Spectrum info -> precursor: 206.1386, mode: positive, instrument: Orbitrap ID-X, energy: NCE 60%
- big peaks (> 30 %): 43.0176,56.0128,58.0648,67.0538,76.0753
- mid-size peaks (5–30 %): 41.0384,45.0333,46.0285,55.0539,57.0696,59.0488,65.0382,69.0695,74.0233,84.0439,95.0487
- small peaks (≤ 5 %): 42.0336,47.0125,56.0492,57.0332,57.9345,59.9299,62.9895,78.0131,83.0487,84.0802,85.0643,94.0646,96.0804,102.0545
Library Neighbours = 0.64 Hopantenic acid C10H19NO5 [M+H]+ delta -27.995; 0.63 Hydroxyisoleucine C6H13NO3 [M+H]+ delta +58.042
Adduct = [M+H]+
Formula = C9H19NO4
Smiles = CC(C)(CO)C(O)C(=O)NCCCO
